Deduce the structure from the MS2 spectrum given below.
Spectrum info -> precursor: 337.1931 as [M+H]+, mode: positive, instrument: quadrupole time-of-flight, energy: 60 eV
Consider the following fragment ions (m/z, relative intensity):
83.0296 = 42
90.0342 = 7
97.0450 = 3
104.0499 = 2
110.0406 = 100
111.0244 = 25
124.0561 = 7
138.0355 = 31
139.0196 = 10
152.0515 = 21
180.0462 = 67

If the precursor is [M+H]+, then M = 337.1931 - 1.0073 = 336.1858 Da.
Searched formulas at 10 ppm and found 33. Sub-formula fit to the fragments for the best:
C11H25FN8OS +0.6 ppm, 81%
C18H25FN2O3 +2.7 ppm, 100%
C18H28N2O2S -3.9 ppm, 79%
C11H22F2N8O2 +7.3 ppm, 73%
Taking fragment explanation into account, C18H25FN2O3 ranks highest (+2.7 ppm; RDBE 7).
With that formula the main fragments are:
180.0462 C9H7FNO2+, loss of C9H19NO
152.0515 C8H7FNO+, loss of C10H19NO2
138.0355 C7H5FNO+, loss of C11H21NO2
124.0561 C7H7FN+, loss of C11H19NO3
110.0406 C6H5FN+, loss of C12H21NO3
97.0450 C6H6F+, loss of C12H20N2O3
90.0342 C6H4N+, loss of C12H22FNO3
Substructure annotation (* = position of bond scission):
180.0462 *C(=O)c1cc(NC(C)=O)ccc1F
152.0515 *c1cc(NC(C)=O)ccc1F
110.0406 *Nc1ccc(F)c(*)c1
97.0450 *c1ccc(F)c(*)c1
The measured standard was N-{4-fluoro-3-[4-(2-methylpropoxy)piperidine-1-carbonyl]phenyl}acetamide (C18H25FN2O3), SMILES CC(=O)Nc1ccc(F)c(C(=O)N2CCC(OCC(C)C)CC2)c1.
